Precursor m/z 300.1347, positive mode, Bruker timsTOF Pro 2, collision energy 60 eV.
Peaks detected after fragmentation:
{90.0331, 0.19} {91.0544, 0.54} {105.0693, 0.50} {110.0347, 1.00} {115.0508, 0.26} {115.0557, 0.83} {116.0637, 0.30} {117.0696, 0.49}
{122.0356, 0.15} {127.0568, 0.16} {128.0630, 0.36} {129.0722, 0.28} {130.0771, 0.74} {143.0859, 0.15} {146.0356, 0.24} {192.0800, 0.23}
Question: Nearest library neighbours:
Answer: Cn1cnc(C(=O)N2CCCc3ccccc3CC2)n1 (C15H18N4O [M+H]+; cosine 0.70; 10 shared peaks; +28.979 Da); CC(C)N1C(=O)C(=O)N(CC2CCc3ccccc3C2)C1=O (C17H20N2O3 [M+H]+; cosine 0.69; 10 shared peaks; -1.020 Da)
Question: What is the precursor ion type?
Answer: [M+H]+
Question: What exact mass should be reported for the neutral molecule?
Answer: 299.1270
Question: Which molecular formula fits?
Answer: C16H17N3O3
Question: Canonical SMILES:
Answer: CC1(c2ccccc2)CC(C(=O)Nc2cc(C(=O)O)[nH]n2)C1
